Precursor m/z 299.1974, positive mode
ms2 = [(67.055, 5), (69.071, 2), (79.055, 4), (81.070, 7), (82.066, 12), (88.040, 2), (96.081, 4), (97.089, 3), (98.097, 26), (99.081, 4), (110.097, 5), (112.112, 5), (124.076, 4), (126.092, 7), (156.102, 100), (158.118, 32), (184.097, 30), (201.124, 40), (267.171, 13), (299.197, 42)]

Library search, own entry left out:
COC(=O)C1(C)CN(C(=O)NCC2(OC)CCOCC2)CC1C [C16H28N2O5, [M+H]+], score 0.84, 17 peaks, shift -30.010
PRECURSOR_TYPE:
[M+H]+
Which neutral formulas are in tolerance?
C15H26N2O4 (+2.9 ppm), C13H23FN6O (-5.4 ppm), C14H29F2O2P (+9.4 ppm); 16 CHNOPSFCl formulas within 10 ppm
Formula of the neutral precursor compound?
C15H26N2O4
What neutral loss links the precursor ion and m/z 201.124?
C6H10O
Identify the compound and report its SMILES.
COCC(NC(=O)N1CC(C)C(C)(C(=O)OC)C1)C1CC1
Which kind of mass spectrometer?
Bruker timsTOF Pro 2
CE:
20/40/60 eV combined
Collision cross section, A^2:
173.2
